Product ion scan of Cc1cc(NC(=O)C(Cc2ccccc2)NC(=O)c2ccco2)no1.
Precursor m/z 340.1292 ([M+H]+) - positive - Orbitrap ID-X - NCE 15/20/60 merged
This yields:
strong (>30%): 95.012 [C5H3O2+] 214.086 [C13H12NO2+]
medium (5-30%): 242.081 [C14H12NO3+]
weak (<5%): 99.055 [C4H7N2O+]
